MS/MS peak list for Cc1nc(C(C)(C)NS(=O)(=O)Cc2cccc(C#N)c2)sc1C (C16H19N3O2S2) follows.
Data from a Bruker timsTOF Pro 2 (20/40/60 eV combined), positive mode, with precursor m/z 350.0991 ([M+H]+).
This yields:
above 30% of base peak: 154.0690 [C8H12NS+]
5-30%: 87.0265,156.0654
below 5%: 114.0373 [C5H8NS+]
